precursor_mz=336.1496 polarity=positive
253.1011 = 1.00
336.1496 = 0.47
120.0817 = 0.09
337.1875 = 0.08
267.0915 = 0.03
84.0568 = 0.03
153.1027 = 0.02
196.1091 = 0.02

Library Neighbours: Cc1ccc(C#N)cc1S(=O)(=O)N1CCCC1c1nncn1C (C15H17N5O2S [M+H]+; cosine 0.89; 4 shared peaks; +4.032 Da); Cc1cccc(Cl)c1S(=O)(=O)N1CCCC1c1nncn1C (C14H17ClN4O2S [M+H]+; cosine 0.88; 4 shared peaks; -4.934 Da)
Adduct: [M+H]+
Neutral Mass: 335.1416
Formula: C15H21N5O2S
Precursor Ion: C15H22N5O2S+
Fragments: 253.1011 C12H17N2O2S+, 120.0817 C8H10N+
Rdbe: 8
Smiles: CN(C)c1cccc(S(=O)(=O)N2CCCC2c2nncn2C)c1
Name: N,N-dimethyl-3-{[2-(4-methyl-4H-1,2,4-triazol-3-yl)pyrrolidin-1-yl]sulfonyl}aniline
Instrument: Bruker timsTOF Pro 2
Collision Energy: 20 eV
Ccs: 177.9
